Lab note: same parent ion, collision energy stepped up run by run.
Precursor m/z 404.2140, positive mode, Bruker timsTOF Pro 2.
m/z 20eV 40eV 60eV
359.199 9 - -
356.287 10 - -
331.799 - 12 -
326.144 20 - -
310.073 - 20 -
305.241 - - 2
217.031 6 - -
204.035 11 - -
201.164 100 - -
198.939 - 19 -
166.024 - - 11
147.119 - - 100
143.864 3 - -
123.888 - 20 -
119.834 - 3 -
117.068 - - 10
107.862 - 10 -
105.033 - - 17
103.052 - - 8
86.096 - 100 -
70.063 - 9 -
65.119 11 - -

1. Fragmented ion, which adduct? [M+H]+
2. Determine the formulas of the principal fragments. 326.144 C19H18F2N3+, 86.096 C5H12N+
3. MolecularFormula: C22H27F2N3O2
4. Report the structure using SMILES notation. CC(C)(C)C(NC(=O)NC(Cc1ccccc1F)Cc1ccccc1F)C(N)=O
